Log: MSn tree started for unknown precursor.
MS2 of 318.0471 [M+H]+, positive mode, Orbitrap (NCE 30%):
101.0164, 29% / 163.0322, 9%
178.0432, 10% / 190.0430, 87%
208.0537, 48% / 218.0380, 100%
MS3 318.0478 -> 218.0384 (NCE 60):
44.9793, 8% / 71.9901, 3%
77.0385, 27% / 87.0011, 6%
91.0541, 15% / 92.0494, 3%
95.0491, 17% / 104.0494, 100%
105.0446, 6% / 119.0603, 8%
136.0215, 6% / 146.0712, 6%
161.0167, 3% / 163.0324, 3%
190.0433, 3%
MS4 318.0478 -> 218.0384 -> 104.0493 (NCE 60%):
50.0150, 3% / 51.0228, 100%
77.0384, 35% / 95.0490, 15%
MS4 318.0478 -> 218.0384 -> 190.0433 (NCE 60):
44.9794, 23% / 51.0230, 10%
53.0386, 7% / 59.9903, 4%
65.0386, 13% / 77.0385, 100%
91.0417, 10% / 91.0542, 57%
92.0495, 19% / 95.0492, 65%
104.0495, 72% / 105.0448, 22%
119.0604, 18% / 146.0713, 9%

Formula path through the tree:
C13H12N5OS2+ -(C3H4N2S)-> C10H8N3OS+ -(CO)-> C9H8N3S+
Formula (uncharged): C13H11N5OS2. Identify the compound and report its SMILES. c1(-n2cnc(SCC(=O)Nc3nccs3)n2)ccccc1.
